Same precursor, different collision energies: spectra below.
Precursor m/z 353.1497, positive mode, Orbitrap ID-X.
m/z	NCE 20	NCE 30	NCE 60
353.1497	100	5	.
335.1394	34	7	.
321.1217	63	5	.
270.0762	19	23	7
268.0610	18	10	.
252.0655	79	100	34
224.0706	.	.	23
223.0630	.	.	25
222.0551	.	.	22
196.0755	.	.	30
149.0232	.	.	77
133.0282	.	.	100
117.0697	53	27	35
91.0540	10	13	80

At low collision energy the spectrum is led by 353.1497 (C20H21N2O4+); at high energy, 133.0282 (C8H5O2+) takes over.
- Adduct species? [M+H]+
- Exercise: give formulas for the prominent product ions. 335.1394 C20H19N2O3+, 270.0762 C15H12NO4+, 268.0610 C15H10NO4+, 252.0655 C15H10NO3+, 224.0706 C14H10NO2+, 223.0630 C14H9NO2+, 222.0551 C14H8NO2+, 196.0755 C13H10NO+
- Based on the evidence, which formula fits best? C20H20N2O4
- Structure, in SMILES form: O=C(O)c1cccc(C(=O)Nc2cccc(C(=O)N3CCCCC3)c2)c1
